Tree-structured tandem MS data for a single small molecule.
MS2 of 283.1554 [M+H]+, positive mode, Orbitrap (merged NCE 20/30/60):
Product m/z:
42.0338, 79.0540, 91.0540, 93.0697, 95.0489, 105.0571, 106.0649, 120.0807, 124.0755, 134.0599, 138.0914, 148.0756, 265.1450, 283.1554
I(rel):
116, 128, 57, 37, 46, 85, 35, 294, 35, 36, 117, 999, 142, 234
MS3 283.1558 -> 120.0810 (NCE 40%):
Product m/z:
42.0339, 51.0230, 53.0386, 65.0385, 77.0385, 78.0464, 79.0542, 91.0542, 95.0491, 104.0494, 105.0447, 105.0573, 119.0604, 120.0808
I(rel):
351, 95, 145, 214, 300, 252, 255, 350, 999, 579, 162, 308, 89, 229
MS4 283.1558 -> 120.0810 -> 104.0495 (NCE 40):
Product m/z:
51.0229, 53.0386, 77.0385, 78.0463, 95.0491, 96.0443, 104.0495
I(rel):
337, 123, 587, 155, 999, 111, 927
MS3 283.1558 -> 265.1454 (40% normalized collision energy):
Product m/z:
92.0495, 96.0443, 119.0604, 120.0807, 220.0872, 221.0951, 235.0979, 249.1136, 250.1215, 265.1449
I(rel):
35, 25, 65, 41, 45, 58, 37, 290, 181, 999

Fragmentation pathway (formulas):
C16H19N4O+ -(C8H9N3O)-> C8H10N+ -(CH4)-> C7H6N+
C16H19N4O+ -(H2O)-> C16H17N4+
{"formula": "C16H18N4O", "smiles": "CN(C)c1cccc(C(=O)Nc2nccnc2C2CC2)c1"}
